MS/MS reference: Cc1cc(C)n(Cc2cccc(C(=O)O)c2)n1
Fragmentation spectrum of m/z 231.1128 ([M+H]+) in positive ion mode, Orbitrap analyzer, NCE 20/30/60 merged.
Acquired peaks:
w below 5%: m/z 65.0383; 89.0382
m 5-30%: m/z 77.0382; 79.0539; 91.0539; 95.0488; 107.0488
s above 30% of base peak: m/z 135.0437; 231.1127
